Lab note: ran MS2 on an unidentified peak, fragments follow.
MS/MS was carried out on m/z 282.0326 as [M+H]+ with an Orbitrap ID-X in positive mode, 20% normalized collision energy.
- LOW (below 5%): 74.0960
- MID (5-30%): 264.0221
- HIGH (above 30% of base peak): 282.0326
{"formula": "C13H9ClFNO3", "smiles": "O=C(O)c1cn(C2CC2)c2cc(Cl)c(F)cc2c1=O"}
